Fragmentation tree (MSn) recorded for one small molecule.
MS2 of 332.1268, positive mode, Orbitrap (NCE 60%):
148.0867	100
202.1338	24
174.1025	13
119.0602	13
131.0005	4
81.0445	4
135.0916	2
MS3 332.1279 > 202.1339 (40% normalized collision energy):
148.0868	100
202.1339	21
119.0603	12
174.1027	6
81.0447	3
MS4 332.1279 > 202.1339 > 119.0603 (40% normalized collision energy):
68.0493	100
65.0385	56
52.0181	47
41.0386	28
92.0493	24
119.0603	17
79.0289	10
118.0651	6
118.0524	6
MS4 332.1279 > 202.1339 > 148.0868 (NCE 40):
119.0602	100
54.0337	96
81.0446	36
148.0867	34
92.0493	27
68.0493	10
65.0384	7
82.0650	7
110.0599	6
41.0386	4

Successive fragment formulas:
C16H19ClN5O+ -(C4H3ClN2O)-> C12H16N3+ -(C5H9N)-> C7H7N2+
C16H19ClN5O+ -(C4H3ClN2O)-> C12H16N3+ -(C4H6)-> C8H10N3+
Question: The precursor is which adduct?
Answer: [M+H]+
Question: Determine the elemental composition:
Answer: C16H18ClN5O
Question: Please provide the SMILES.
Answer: Clc1cnc(OC2CCN(c3ccnc(C4CC4)n3)CC2)nc1
